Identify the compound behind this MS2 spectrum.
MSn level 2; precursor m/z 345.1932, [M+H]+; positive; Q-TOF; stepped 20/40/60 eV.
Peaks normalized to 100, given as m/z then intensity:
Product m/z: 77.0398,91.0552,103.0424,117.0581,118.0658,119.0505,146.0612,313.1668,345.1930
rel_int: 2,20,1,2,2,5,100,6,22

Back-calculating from [M+H]+, 345.1932 - 1.0073 yields a neutral mass of 344.1859 Da.
There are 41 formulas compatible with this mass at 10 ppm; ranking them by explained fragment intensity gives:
C15H25FN4O4 -0.2 ppm, 100%
C11H24N10OS +1.2 ppm, 100%
C18H24N4O3 +3.1 ppm, 100%
C12H25N8O2P +6.1 ppm, 100%
Tie-break: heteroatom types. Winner C18H24N4O3 (+3.1 ppm, RDBE 9); runner-up C15H25FN4O4 needs more element kinds.
Product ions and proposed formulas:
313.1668 C17H21N4O2+, loss of methanol (CH4O)
146.0612 C9H8NO+, loss of C9H17N3O2
119.0505 C8H7O+, loss of C10H18N4O2
91.0552 C7H7+, loss of C11H18N4O3; benzyl/tropylium
Hence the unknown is COCCN1C(=O)NC2CN(Cc3ccc(OC)c(C#N)c3)CCC21, corresponding to C18H24N4O3.
